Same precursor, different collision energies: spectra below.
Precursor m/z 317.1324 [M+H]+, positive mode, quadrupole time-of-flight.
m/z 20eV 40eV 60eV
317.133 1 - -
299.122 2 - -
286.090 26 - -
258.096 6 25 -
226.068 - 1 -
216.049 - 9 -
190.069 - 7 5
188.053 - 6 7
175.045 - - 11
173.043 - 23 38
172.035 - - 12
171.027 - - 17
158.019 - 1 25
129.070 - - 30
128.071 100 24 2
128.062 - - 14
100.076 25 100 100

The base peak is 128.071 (C6H10NO2+) when the collision energy is low and 100.076 (C5H10NO+) when it is high.
{"fragments": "286.090 C16H16NO2S+, 258.096 C15H16NOS+, 175.045 C10H9NS+, 173.043 C11H9S+, 172.035 C11H8S+, 171.027 C11H7S+, 158.019 C10H6S+, 128.071 C6H10NO2+", "formula": "C17H20N2O2S", "smiles": "CNC(=O)CCCC(=O)Nc1cccc(-c2sccc2C)c1"}
